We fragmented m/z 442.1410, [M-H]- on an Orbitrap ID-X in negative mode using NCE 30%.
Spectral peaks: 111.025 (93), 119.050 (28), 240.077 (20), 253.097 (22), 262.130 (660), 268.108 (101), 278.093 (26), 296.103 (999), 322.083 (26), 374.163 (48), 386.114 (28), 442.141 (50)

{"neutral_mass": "443.1481", "precursor_ion": "C25H20N3O5-", "fragments": "296.103 C16H14N3O3-; 268.108 C15H14N3O2-; 111.025 C9H3-", "formula": "C25H21N3O5", "rdbe": "17", "groups": "amide; lactam; benzene ring", "smiles": "CC1Oc2ccc(NC(=O)c3cccc(NC(=O)C4Cc5ccccc5O4)c3)cc2NC1=O"}
